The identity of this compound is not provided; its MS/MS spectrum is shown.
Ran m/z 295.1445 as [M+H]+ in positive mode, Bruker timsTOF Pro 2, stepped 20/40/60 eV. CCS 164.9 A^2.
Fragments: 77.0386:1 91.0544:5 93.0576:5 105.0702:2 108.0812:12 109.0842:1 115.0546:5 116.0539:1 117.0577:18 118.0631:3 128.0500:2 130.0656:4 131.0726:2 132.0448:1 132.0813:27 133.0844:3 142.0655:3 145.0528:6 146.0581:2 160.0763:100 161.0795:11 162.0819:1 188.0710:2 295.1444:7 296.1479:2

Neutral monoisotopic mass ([M+H]+): 295.1445 - 1.0073 = 294.1372 Da
Within 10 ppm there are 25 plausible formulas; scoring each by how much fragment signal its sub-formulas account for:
C18H18N2O2 +1.3 ppm, 88%
C15H19FN2O3 -2.5 ppm, 89%
C8H16F2N8O2 +2.7 ppm, 88%
Candidate C18H18N2O2 preferred (+1.3 ppm, RDBE 11); candidates such as C15H19FN2O3 achieve the same coverage only with more heteroatom kinds.
Peak-by-peak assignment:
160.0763 C10H10NO+, loss of C8H9NO
145.0528 C9H7NO+, loss of C9H12NO
132.0813 C9H10N+, loss of C9H9NO2
130.0656 C9H8N+, loss of C9H11NO2
117.0577 C8H7N+, loss of C10H12NO2
115.0546 C9H7+, loss of C9H12N2O2
108.0812 C7H10N+, loss of C11H9NO2
93.0576 C6H7N+, loss of C12H12NO2
91.0544 C7H7+, loss of C11H12N2O2; benzyl/tropylium
Fragment-to-structure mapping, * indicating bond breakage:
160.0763 *C1CC(=O)N(C)c2ccccc21
145.0528 *C1CC(=O)N(*)c2ccccc21
108.0812 *N(C)c1ccccc1
93.0576 *N(*)c1ccccc1
The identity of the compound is CN(C(=O)C1CC(=O)N(C)c2ccccc21)c1ccccc1, formula C18H18N2O2.
